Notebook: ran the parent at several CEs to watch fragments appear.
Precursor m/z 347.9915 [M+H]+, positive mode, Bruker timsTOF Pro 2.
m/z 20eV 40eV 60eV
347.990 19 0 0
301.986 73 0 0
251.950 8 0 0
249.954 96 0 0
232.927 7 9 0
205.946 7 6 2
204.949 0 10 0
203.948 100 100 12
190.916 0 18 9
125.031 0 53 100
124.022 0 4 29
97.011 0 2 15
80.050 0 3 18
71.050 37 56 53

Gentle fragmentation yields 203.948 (C6H7BrNS+) as the main ion, while stronger fragmentation makes 125.031 (C6H7NS+) the main ion.
- Exercise: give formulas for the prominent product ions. 301.986 C11H13BrNO2S+; 249.954 C7H9BrNO2S+; 203.948 C6H7BrNS+; 125.031 C6H7NS+; 124.022 C6H6NS+; 97.011 C5H5S+; 80.050 C5H6N+; 71.050 C4H7O+
- Composition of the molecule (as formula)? C12H14BrNO4S
- In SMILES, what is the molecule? O=C(O)C(Cc1sccc1Br)NC(=O)C1CCCO1
